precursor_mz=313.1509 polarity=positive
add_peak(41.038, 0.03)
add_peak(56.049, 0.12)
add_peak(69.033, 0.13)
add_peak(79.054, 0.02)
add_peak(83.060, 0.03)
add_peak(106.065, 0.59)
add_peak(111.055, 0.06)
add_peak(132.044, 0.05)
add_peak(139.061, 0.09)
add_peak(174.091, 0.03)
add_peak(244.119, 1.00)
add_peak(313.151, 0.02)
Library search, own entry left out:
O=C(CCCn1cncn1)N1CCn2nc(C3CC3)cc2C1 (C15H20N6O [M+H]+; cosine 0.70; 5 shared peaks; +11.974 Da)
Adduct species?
[M+H]+
Give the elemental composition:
C14H16N8O
Q: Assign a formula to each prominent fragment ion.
244.119 C12H14N5O+, 174.091 C11H12NO+, 139.061 C5H7N4O+, 132.044 C8H6NO+, 106.065 C7H8N+, 69.033 C4H5O+, 56.049 C3H6N+
Give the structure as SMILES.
O=C(CCCn1cnnn1)Nc1ccc(Cn2cncn2)cc1
Instrument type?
Orbitrap ID-X
Collision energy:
NCE 15/20/60 merged
